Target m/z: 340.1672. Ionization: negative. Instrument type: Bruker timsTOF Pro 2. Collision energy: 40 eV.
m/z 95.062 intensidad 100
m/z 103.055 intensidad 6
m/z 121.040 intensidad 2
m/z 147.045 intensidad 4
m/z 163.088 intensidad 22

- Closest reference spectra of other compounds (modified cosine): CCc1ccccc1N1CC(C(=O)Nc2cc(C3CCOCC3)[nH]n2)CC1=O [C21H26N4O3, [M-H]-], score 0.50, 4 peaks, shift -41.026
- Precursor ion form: [M-H]-
- Formula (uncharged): C19H23N3O3
- Formula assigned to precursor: C19H22N3O3-
- Resolved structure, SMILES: Cc1cc(C)n(C(C)CC(=O)N2CCc3cccc(C(=O)O)c3C2)n1
